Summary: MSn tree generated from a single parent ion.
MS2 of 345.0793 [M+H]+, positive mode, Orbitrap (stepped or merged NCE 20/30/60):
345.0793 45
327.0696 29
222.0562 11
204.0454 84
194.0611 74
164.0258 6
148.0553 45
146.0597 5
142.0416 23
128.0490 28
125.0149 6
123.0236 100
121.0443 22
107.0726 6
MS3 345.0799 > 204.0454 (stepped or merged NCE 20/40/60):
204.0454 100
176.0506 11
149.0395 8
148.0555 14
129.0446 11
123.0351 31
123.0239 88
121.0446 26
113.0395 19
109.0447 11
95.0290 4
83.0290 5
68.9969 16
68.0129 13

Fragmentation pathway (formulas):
C18H15ClFN2O2+ -(C7H8ClN)-> C11H7FNO2+
{"formula": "C18H14ClFN2O2", "smiles": "Cc1c(Cl)cccc1NC(=O)Cc1cc(-c2ccc(F)cc2)on1"}
